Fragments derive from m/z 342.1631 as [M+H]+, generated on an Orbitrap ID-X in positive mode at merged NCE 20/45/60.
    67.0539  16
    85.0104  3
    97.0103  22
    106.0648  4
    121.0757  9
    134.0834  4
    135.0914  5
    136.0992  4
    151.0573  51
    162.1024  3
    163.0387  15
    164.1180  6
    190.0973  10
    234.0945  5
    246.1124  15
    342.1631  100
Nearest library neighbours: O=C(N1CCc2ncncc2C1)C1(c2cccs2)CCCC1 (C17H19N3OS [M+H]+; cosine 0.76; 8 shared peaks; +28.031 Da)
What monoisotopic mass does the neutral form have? 341.1562
Based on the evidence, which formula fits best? C19H23N3OS
Which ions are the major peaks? 151.0573 C9H11S+, 97.0103 C5H5S+, 67.0539 C5H7+
Substructures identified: amide, thiophene, pyrazole
Connectivity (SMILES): O=C(N1CCn2nc3c(c2C1)CCC3)C1(c2cccs2)CCCC1
